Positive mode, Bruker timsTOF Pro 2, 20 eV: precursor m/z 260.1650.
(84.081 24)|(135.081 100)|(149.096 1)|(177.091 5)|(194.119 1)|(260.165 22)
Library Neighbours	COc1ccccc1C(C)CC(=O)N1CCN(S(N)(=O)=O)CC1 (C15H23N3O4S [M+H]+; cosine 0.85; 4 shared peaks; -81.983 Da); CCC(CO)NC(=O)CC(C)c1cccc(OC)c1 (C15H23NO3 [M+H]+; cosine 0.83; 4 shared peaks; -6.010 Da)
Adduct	[M+H-H2O]+
Formula	C16H23NO3
Smiles	COc1ccccc1C(C)CC(=O)NC1CC(C)(O)C1
